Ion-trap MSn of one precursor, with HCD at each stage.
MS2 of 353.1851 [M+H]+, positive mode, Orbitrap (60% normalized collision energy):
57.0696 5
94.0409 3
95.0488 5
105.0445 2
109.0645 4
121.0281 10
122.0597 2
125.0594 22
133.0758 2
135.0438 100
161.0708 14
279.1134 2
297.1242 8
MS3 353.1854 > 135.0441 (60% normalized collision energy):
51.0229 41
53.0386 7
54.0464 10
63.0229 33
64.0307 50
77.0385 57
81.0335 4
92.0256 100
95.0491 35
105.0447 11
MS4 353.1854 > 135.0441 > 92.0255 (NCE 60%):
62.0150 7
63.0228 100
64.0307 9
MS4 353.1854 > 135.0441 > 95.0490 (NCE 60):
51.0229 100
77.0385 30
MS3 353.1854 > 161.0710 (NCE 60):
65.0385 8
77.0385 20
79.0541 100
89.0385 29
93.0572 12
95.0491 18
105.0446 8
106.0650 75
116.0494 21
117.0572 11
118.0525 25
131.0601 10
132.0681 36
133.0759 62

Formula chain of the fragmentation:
C21H25N2O3+ -(C13H18N2O)-> C8H7O2+ -(C2H3O)-> C6H4O+
C21H25N2O3+ -(C13H18N2O)-> C8H7O2+ -(C2O)-> C6H7O+
C21H25N2O3+ -(C12H16O2)-> C9H9N2O+
FORMULA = C21H24N2O3
SMILES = COc1cccc(C(=O)Nc2ccc3c(c2)CCC(=O)N3CC(C)C)c1
